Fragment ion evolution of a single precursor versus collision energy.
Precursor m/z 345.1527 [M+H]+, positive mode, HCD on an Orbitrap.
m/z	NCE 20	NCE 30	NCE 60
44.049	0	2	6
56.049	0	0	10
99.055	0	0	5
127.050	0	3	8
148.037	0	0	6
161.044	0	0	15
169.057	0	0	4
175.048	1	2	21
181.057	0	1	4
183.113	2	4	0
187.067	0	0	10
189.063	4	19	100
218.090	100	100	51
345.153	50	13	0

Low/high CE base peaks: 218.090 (C9H11F3N3+) / 189.063 (C8H8F3N2+).
FRAGMENTS	218.090 C9H11F3N3+, 189.063 C8H8F3N2+, 175.048 C7H6F3N2+
FORMULA	C15H19F3N4O2
SMILES	c1cnc(C(F)(F)F)cc1N1CCN(C(=O)NCC(C)C)CC1=O
